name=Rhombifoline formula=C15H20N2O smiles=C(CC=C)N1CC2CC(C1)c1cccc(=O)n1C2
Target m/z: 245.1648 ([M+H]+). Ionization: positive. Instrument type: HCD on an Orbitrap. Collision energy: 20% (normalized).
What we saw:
STRONG, >30% | 245.1648 [C15H21N2O+]
MEDIUM, 5-30% | 203.1178 [C12H15N2O+]	98.0963 [C6H12N+]
WEAK, <5% | 58.0650 [C3H8N+]
